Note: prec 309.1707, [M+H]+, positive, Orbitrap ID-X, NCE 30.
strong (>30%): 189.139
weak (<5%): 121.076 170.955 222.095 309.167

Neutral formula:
C18H20N4O
Key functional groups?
tertiary amine; nitrile; pyridine; piperidine
Proposed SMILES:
N#Cc1ccnc(OCC2CCN(Cc3cccnc3)CC2)c1
